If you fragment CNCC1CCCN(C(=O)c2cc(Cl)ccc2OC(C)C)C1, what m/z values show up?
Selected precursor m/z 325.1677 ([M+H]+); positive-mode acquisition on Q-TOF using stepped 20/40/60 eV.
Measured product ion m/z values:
# M/Z,rel_int,ion
72.9848,4,
98.0972,33,C6H12N+
99.0004,20,C5H4Cl+
126.9952,18,C6H4ClO+
129.1393,34,C7H17N2+
154.9901,92,C7H4ClO2+
179.0262,9,C10H8ClO+
197.0370,14,C10H10ClO2+
252.0798,5,C13H15ClNO2+
283.1217,30,C14H20ClN2O2+
294.1264,9,C16H21ClNO2+
325.1689,100,C17H26ClN2O2+
CCS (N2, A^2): 178.8
